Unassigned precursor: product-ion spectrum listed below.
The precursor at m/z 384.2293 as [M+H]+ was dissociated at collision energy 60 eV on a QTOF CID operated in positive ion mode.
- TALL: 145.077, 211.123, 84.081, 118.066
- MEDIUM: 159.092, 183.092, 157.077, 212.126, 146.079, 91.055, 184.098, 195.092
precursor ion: C22H30N3O3+
fragments: 211.123 C14H15N2+; 159.092 C10H11N2+; 145.077 C9H9N2+; 118.066 C8H8N+; 84.081 C5H10N+
diagnostic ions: 84.081 = tetrahydropyridinium (piperidine type)
formula: C22H29N3O3
smiles: O=C(CCOC1CCOCC1)N1CCCCC1c1nc(-c2ccccc2)c[nH]1
